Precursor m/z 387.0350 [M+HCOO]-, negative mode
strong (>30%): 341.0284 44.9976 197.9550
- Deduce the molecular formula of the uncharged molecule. C17H15BrN2O
- 2D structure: Cc1cc2cc(CNC(=O)c3ccc(Br)cc3)ccc2[nH]1
- Which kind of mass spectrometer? Orbitrap ID-X
- Energy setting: NCE 15%
